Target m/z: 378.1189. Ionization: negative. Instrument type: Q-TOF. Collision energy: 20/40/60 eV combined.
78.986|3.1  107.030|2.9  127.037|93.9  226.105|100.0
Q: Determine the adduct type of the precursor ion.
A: [M+HCOO]-
Q: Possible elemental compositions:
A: C15H21F2NO3S (-1.0 ppm), C10H24FN3O4S2 (+4.4 ppm), C13H21ClFN5S (+5.0 ppm), C11H17F2N7OS (+7.1 ppm); 60 CHNOPSFCl formulas within 10 ppm
Q: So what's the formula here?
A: C15H21F2NO3S
Q: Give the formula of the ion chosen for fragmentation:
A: C16H22F2NO5S-
Q: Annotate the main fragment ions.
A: 226.105 C12H14F2NO-, 127.037 C7H5F2-, 78.986 CH3O2S-
Q: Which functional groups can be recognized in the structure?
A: amide; sulfone; benzene ring; aryl fluoride
Q: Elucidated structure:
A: CC(C)(C)N(CCS(C)(=O)=O)C(=O)Cc1ccc(F)c(F)c1
Q: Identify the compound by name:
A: N-tert-butyl-2-(3,4-difluorophenyl)-N-(2-methanesulfonylethyl)acetamide
